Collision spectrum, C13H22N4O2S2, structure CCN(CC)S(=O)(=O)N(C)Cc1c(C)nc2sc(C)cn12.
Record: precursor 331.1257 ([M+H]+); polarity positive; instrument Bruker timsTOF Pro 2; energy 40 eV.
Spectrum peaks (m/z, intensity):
(151.033 5%)
(153.049 3%)
(165.049 13%)
(166.057 100%)
(168.054 5%)
(180.060 13%)
(194.075 34%)
(331.126 4%)
Collision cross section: 172.3
